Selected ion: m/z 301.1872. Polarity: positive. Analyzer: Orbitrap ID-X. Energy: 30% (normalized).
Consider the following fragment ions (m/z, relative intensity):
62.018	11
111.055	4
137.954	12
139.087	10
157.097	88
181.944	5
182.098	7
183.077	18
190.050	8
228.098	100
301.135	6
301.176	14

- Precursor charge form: [M+H]+
- Neutral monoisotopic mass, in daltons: 300.1798
- Possible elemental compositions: C13H24N4O4 (+0.6 ppm), C11H26F2N4OS (+1.3 ppm), C10H25FN4O5 (-3.2 ppm); 6 CHNOPSFCl formulas within 5 ppm
- Which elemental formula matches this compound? C13H24N4O4
- Annotate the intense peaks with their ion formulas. 228.098 C9H14N3O4+, 183.077 C8H11N2O3+, 157.097 C7H13N2O2+
